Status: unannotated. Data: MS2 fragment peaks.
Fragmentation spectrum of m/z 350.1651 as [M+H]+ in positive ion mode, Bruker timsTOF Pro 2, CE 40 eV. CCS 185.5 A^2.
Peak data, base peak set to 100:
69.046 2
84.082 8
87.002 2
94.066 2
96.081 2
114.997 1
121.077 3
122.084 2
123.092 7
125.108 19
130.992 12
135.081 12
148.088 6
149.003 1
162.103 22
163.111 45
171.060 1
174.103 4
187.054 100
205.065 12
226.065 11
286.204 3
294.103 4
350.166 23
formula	C16H23N5O2S
smiles	Cc1nc(NS(=O)(=O)c2cn(CC(C)C)cn2)nc2c1CCCC2
